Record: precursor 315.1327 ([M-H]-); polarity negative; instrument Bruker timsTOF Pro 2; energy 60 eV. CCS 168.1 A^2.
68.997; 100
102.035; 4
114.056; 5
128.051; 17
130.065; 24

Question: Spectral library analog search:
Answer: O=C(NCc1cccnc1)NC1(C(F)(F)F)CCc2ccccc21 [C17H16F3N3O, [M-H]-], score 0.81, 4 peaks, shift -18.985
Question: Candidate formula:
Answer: C15H19F3N2O2
Question: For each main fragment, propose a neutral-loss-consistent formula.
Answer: 130.065 C9H8N-; 128.051 C9H6N-; 114.056 C5H8NO2-; 68.997 CF3-
Question: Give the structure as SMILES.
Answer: CCC(CO)NC(=O)NC1(C(F)(F)F)CCc2ccccc21
